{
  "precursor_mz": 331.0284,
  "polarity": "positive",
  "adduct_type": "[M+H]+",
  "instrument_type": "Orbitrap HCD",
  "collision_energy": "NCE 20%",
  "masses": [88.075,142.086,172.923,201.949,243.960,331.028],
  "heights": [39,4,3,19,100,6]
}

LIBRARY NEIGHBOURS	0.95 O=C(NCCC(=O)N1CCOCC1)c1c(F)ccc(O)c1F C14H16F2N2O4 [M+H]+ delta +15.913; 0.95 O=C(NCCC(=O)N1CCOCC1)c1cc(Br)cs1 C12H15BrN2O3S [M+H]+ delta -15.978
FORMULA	C12H15BrN2O4
FRAGMENTS	243.960 C8H7BrNO3+, 201.949 C6H5BrNO2+, 142.086 C7H12NO2+, 88.075 C4H10NO+
NEUTRAL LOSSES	C4H9NO (morpholine) to 243.960
GROUPS	amide; morpholine; furan; aryl bromide
SMILES	O=C(NCCC(=O)N1CCOCC1)c1ccc(Br)o1
